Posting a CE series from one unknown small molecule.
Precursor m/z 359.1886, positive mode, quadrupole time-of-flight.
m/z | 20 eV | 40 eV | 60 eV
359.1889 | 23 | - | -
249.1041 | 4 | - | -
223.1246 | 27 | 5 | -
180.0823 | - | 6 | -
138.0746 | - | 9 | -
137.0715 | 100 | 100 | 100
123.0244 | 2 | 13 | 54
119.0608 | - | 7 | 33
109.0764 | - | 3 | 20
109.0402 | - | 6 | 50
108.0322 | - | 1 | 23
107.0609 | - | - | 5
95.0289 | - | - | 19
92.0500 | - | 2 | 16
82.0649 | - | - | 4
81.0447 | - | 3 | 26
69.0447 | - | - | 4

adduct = [M+H]+
fragments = 223.1246 C12H16FN2O+; 137.0715 C7H9N2O+; 123.0244 C7H4FO+; 119.0608 C7H7N2+; 109.0764 C6H9N2+; 109.0402 C5H5N2O+; 108.0322 C5H4N2O+; 95.0289 C6H4F+
formula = C19H23FN4O2
smiles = CCCc1[nH]ncc1C(=O)N1CCCN(C(=O)c2ccc(F)cc2)CC1
